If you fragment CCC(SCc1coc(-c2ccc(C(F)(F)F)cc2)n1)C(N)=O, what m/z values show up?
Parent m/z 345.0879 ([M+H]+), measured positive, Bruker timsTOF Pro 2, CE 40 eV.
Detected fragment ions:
(151.036,0.04)
(171.042,1.00)
(198.053,0.36) C10H7F3N+
(226.048,0.20) C11H7F3NO+
